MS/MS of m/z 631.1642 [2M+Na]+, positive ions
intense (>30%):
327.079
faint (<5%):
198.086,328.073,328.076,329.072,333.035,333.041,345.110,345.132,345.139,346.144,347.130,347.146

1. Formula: C15H16N2O3S
2. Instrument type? Bruker timsTOF Pro 2
3. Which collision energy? 40 eV
4. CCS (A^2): 245.7
